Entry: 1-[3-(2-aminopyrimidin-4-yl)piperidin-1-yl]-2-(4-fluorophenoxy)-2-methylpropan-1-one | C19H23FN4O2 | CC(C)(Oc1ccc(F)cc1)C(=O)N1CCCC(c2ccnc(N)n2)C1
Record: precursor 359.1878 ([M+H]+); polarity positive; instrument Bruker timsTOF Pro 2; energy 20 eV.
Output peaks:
359.1882 100
247.1559 62
248.1625 32
162.1033 10
219.1607 6
179.1292 3
177.1143 3
153.0711 2
